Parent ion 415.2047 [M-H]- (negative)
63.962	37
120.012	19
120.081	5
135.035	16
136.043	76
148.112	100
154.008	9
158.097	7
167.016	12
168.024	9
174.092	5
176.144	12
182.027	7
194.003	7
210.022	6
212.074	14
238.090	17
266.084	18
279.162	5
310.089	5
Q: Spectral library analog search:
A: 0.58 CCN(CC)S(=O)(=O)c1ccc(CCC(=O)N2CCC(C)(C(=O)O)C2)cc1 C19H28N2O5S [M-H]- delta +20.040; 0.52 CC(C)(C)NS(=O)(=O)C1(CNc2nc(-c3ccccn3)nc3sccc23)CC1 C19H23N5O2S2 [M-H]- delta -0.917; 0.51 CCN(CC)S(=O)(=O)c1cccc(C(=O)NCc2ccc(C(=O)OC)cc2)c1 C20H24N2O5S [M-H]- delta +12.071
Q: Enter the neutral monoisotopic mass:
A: 416.2134
Q: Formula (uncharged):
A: C23H32N2O3S
Q: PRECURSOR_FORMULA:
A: C23H31N2O3S-
Q: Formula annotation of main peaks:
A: 266.084 C13H16NO3S-, 238.090 C12H16NO2S-, 212.074 C10H14NO2S-, 148.112 C10H14N-, 136.043 C4H10NO2S-, 135.035 C4H9NO2S-, 120.012 C3H6NO2S-, 63.962 O2S-
Q: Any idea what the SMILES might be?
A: CCc1cccc(CC)c1NC(=O)CCc1ccc(S(=O)(=O)NC(C)(C)C)cc1
Q: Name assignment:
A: 3-{4-[(tert-butylamino)sulfonyl]phenyl}-N-(2,6-diethylphenyl)propanamide
Q: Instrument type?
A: Orbitrap ID-X
Q: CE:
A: NCE 60
